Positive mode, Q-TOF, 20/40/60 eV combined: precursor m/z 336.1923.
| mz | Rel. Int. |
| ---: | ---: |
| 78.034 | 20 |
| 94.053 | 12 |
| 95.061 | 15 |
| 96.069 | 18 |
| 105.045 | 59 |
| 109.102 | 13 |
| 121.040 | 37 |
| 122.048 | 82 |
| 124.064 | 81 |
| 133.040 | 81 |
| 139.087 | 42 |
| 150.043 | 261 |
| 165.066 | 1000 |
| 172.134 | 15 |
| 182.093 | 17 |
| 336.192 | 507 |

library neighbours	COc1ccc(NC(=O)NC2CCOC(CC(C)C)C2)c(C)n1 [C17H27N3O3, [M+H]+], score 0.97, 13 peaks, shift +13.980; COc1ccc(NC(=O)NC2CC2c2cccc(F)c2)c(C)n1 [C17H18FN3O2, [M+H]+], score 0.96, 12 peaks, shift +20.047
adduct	[M+H]+
formula	C17H25N3O4
groups	carboxylic acid, methoxy, urea, pyridine
smiles	COc1ccc(NC(=O)NC(C)C2CC(C(=O)O)C2(C)C)c(C)n1
